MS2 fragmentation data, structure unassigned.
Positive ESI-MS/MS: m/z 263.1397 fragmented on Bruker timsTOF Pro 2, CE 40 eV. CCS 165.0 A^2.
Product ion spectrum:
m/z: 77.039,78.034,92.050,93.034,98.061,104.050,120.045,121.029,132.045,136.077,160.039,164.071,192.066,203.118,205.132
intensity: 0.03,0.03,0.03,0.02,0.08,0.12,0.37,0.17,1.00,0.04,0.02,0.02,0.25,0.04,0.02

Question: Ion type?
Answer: [M+H]+
Question: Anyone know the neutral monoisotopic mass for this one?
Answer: 262.1317
Question: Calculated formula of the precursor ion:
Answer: C14H19N2O3+
Question: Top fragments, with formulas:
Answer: 203.118 C12H15N2O+, 192.066 C10H10NO3+, 136.077 C8H10NO+, 132.045 C8H6NO+, 120.045 C7H6NO+, 104.050 C7H6N+, 98.061 C5H8NO+, 77.039 C6H5+
Question: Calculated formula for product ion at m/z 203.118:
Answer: C12H15N2O+
Question: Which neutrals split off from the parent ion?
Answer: C4H9N (pyrrolidine) to 192.066
Question: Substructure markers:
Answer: 77.039 = phenyl
Question: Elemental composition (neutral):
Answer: C14H18N2O3
Question: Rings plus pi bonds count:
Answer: 7
Question: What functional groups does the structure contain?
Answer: amide, methoxy, benzene ring, pyrrolidine
Question: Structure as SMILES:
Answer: COCC(=O)Nc1ccc(C(=O)N2CCCC2)cc1
